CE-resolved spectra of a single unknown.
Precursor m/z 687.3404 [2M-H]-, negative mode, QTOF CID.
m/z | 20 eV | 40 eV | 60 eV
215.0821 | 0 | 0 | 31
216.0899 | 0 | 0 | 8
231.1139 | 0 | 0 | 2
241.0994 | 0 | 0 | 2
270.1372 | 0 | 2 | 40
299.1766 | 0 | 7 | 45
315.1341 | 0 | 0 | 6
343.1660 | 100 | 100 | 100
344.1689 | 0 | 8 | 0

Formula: C19H24N2O4
Smiles: CCOc1cc2nccc(N3CCC(C(=O)O)CC3)c2cc1OCC
